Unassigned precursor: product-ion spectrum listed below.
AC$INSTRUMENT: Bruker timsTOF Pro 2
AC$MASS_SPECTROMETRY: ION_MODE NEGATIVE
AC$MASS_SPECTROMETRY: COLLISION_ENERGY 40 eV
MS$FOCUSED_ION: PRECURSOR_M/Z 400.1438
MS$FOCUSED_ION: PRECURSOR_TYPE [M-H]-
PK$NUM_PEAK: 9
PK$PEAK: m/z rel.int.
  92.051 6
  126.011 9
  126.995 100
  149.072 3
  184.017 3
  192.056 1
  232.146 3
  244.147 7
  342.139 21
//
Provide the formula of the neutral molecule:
C21H24ClN3O3
What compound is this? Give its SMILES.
O=C(CN1CCC(NC(=O)COc2ccc(Cl)cc2)CC1)Nc1ccccc1
What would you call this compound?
2-(4-chlorophenoxy)-N-{1-[(phenylcarbamoyl)methyl]piperidin-4-yl}acetamide
